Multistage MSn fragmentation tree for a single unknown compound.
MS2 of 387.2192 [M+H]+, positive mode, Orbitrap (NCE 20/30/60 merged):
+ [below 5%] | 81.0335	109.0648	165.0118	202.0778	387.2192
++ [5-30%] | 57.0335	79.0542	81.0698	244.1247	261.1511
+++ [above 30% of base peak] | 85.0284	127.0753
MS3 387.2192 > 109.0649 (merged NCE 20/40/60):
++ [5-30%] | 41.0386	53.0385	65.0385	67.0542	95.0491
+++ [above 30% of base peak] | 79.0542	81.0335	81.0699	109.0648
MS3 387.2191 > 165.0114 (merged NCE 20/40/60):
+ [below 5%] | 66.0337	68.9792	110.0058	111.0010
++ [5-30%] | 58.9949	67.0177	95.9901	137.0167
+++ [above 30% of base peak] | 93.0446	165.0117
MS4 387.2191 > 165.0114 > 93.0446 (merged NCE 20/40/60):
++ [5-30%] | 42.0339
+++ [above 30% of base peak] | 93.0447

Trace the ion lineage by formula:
C21H28FN4O2+ -(C14H19FN4O)-> C7H9O+
- Predicted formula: C21H27FN4O2
- SMILES: N#Cc1cnc(N2CCC(C3(NC(=O)CCC4CCCO4)CC3)CC2)c(F)c1
